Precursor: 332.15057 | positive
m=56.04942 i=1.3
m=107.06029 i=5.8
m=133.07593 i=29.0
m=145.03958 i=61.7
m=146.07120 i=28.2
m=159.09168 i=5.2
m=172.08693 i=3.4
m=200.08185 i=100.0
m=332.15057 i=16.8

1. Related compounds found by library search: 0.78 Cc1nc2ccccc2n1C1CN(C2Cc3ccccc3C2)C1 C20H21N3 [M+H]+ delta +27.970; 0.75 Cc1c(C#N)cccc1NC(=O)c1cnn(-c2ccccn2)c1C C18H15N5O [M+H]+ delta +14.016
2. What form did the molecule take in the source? [M+H]+
3. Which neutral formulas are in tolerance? C19H17N5O (-0.1 ppm), C12H27Cl2N3O3 (+1.0 ppm), C11H21N7O3S (+1.9 ppm); 22 CHNOPSFCl formulas within 5 ppm
4. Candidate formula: C19H17N5O
5. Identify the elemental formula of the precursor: C19H18N5O+
6. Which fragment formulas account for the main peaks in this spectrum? 200.08185 C11H10N3O+, 159.09168 C10H11N2+, 146.07120 C8H8N3+, 145.03958 C8H5N2O+, 133.07593 C8H9N2+
7. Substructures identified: benzene ring, pyridine, imidazole, pyrimidine
8. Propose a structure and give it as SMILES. Cc1nc2ccccc2n1C1CN(c2cc(=O)n3ccccc3n2)C1
9. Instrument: Orbitrap ID-X
10. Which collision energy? NCE 30
